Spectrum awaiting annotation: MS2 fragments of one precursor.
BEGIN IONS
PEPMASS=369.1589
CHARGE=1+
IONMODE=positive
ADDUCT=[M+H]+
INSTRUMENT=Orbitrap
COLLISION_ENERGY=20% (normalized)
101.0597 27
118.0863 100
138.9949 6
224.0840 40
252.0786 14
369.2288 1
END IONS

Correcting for [M+H]+, the parent compound comes out at 369.1589 - 1.0073 = 368.1516 Da.
Formula: C18H25ClN2O4, +3.6 ppm, RDBE 7 (one of 42 candidates at 5 ppm).
The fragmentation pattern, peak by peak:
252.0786 C13H15ClNO2+, loss of C5H11NO2
224.0840 C12H15ClNO+, loss of C6H11NO3
138.9949 C7H4ClO+, loss of C11H22N2O3
118.0863 C5H12NO2+, loss of C13H14ClNO2
101.0597 C5H9O2+, loss of C13H17ClN2O2
Which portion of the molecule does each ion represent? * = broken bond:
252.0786 *C(=O)C(CC(C)C)NC(=O)c1ccc(Cl)cc1
224.0840 *C(CC(C)C)NC(=O)c1ccc(Cl)cc1
138.9949 *C(=O)c1ccc(Cl)cc1
118.0863 *NCCCC(=O)OC
This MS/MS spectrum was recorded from N(C(=O)c1ccc(Cl)cc1)C(CC(C)C)C(=O)NCCCC(=O)OC, which has the formula C18H25ClN2O4.
